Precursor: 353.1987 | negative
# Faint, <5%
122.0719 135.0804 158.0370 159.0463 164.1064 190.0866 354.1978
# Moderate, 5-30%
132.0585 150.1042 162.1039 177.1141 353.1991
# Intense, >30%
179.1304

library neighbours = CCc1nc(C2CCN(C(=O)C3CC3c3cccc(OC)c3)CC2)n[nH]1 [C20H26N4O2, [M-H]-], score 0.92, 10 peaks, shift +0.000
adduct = [M-H]-
candidate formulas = C17H35FO2S2 (-0.8 ppm), C20H26N4O2 (+1.1 ppm), C19H31ClN2O2 (-4.0 ppm); 39 CHNOPSFCl formulas within 10 ppm
formula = C20H26N4O2
precursor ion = C20H25N4O2-
fragments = 179.1304 C9H15N4-, 162.1039 C9H12N3-, 150.1042 C8H12N3-
rdbe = 10
smiles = CCc1nc(C2CCN(C(=O)C3CC3c3ccc(OC)cc3)CC2)n[nH]1
instrument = Bruker timsTOF Pro 2
collision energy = 40 eV
ccs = 201.4
